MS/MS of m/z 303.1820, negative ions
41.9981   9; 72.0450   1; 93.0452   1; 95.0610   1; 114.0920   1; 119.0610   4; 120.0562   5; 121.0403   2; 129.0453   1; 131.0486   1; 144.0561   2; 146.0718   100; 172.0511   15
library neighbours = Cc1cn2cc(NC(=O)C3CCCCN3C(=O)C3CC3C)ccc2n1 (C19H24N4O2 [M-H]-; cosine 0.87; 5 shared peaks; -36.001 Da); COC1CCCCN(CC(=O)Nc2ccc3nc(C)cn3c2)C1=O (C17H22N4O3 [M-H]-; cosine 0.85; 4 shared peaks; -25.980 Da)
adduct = [M-H]-
neutral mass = 304.1899
formula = C16H24N4O2
smiles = N(CCC)(CC(C)(C)O)C(=O)Nc1ccn2cc(C)nc2c1
instrument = Orbitrap ID-X
collision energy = NCE 60%
